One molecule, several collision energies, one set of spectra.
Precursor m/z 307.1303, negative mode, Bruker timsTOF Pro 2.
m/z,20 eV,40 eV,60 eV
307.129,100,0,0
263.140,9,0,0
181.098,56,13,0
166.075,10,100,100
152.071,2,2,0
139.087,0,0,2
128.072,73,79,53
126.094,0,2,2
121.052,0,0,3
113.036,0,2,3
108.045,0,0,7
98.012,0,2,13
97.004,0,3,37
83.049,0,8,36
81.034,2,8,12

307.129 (C15H19N2O5-) rules the low-energy spectrum, and 166.075 (C8H10N2O2-) rules the high-energy one.
ADDUCT	[M-H]-
FORMULA	C15H20N2O5
SMILES	Cc1ccoc1C(=O)N(C)CC(=O)N1CCCC(C(=O)O)C1
